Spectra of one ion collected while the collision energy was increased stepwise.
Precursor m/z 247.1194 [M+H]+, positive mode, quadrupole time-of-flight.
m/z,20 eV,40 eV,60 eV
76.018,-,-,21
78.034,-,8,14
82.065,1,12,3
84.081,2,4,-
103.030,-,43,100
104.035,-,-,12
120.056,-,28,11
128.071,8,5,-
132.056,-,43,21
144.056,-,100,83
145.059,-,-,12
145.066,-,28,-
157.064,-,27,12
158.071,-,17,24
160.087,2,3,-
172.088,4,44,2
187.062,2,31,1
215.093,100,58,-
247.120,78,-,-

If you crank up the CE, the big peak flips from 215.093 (C11H11N4O+) to 103.030 (C6H3N2+).
1. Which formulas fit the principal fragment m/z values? 215.093 C11H11N4O+, 187.062 C9H7N4O+, 172.088 C10H10N3+, 158.071 C9H8N3+, 144.056 C8H6N3+, 132.056 C7H6N3+, 120.056 C6H6N3+, 103.030 C6H3N2+
2. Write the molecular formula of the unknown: C12H14N4O2
3. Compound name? methyl 3-[(3-cyanopyridin-2-yl)amino]pyrrolidine-1-carboxylate
4. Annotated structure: C(#N)c1cccnc1NC1CCN(C(=O)OC)C1
